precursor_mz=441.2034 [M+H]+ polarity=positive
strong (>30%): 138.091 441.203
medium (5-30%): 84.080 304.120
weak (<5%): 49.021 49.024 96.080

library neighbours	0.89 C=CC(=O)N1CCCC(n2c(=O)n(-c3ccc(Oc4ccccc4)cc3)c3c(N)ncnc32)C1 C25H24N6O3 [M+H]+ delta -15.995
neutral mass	440.1961
candidate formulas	C25H24N6O2 (+0.1 ppm), C14H26F6N6O3 (-2.1 ppm), C21H32ClF3O4 (+4.5 ppm); 84 CHNOPSFCl formulas within 5 ppm
formula	C25H24N6O2
fragments	304.120 C17H14N5O+; 138.091 C8H12NO+; 84.080 C5H10N+
rdbe	17
class	Benzene and substituted derivatives / Diphenylethers
smiles	c12c(N)ncnc1n(C1CCCN(C(=O)C=C)C1)nc2-c1ccc(Oc2ccccc2)cc1
name	Ibrutinib
instrument	Orbitrap ID-X
collision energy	20% (normalized)
